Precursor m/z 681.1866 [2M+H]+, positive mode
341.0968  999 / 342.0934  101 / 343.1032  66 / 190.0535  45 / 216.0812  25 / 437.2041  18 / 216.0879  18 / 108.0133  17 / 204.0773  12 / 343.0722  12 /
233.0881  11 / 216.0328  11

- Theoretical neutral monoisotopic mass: 340.0893
- What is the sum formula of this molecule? C15H17FN2O4S
- Write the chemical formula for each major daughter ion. 341.0968 C15H18FN2O4S+, 190.0535 C7H12NO3S+
- Resolved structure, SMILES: Cc1cc(NC(=O)c2cc(S(=O)(=O)N(C)C)oc2C)ccc1F
- Which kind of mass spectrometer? Bruker timsTOF Pro 2
- Collision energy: 40 eV
